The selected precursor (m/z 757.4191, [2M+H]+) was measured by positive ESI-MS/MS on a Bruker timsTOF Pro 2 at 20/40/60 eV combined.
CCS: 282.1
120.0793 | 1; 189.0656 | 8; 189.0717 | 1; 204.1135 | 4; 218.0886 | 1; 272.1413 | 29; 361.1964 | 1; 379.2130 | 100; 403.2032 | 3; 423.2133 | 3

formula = C22H26N4O2
precursor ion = C44H53N8O4+
fragments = 379.2130 C22H27N4O2+; 272.1413 C15H18N3O2+; 204.1135 C11H14N3O+; 189.0656 C10H9N2O2+
smiles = Cc1cccc(NC2CCN(C(=O)c3ccnc(NC(=O)C4CC4)c3)CC2)c1
